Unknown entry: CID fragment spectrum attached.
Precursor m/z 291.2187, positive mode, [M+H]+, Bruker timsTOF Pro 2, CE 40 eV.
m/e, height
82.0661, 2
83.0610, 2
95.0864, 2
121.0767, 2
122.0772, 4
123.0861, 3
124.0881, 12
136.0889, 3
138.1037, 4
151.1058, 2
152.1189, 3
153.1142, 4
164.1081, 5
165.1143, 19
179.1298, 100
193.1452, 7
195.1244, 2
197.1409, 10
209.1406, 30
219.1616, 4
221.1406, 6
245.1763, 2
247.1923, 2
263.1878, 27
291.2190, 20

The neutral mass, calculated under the [M+H]+ assumption, is 291.2187 - 1.0073 = 290.2114 Da.
8 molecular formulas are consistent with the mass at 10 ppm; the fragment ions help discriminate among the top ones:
C16H26N4O +2.6 ppm, 86%
C14H31N2O2P -3.1 ppm, 4%
C16H34S2 +4.2 ppm, 25%
C9H23FN10 +7.9 ppm, 9%
For C16H26N4O, m/z 179.1298 corresponds to C9H15N4+; C16H34S2 offers no such fragment.
Looks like C16H26N4O is the answer: fragments fit, +2.6 ppm, RDBE 6.
Annotated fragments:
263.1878 C14H23N4O+, loss of ethylene (C2H4)
221.1406 C11H17N4O+, loss of C5H10
209.1406 C10H17N4O+, loss of C6H10
197.1409 C9H17N4O+, loss of C7H10
193.1452 C10H17N4+, loss of C6H10O
179.1298 C9H15N4+, loss of C7H12O
165.1143 C8H13N4+, loss of C8H14O
138.1037 C7H12N3+, loss of C9H15NO
124.0881 C6H10N3+, loss of C10H17NO
Substructures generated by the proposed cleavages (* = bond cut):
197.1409 *OCCN(*)c1nnc(CC)c(CC)n1
193.1452 *CCN(C*)c1nnc(CC)c(CC)n1
138.1037 *c1nnc(CC)c(CC)n1
Record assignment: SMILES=CCc1nnc(N2CCOCC(C3CCC3)C2)nc1CC; formula=C16H26N4O
